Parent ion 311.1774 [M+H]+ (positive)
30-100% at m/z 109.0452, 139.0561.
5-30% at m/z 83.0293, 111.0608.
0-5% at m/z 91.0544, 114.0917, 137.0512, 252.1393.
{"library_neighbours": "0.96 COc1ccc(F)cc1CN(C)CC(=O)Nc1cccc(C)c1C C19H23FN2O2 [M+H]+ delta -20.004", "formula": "C16H23FN2O3", "rdbe": "6", "groups": "amide, methoxy, tertiary amine, benzene ring, pyrrolidine, aryl fluoride", "name": "1-[(5-fluoro-2-methoxyphenyl)methyl]-2-(methoxymethyl)-N-methylpyrrolidine-2-carboxamide", "smiles": "CNC(=O)C1(COC)CCCN1Cc1cc(F)ccc1OC", "instrument": "Bruker timsTOF Pro 2", "collision_energy": "40 eV", "ccs": "168.4"}
